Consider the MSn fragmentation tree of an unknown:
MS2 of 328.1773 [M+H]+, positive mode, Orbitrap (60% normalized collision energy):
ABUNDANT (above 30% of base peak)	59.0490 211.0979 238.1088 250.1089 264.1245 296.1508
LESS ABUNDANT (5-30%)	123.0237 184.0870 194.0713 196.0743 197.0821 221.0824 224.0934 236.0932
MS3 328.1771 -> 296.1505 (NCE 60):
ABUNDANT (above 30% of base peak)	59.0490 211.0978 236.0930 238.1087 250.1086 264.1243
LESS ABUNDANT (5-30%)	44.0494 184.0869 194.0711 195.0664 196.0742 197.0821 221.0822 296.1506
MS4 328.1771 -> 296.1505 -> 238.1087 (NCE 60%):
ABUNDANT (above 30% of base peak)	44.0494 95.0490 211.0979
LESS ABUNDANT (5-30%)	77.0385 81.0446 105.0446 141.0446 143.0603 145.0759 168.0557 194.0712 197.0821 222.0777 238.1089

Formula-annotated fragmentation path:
C17H22N5O2+ -(CH4O)-> C16H18N5O+ -(C3H6O)-> C13H12N5+
Top-ranked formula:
C17H21N5O2
SMILES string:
COCCN(CCOC)c1ncnc2c1cnn2-c1ccccc1
Record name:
N,N-bis(2-methoxyethyl)-1-phenyl-1H-pyrazolo[3,4-d]pyrimidin-4-amine
